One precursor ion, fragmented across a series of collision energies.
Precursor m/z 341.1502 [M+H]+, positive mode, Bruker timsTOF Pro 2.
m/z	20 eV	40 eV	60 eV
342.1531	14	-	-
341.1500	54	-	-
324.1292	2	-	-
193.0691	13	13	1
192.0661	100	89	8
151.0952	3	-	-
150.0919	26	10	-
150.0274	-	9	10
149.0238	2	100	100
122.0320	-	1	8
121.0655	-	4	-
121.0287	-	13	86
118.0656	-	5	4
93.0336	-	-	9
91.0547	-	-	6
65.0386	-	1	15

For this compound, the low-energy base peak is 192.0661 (C10H10NO3+) and the high-energy base peak is 149.0238 (C8H5O3+).
- Assign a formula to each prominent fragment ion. 192.0661 C10H10NO3+, 150.0919 C9H12NO+, 149.0238 C8H5O3+, 121.0287 C7H5O2+, 65.0386 C5H5+
- Formula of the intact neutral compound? C19H20N2O4
- SMILES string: COc1ccccc1C1CNCCN1C(=O)c1cccc(C(=O)O)c1
- Name: 3-[2-(2-methoxyphenyl)piperazine-1-carbonyl]benzoic acid
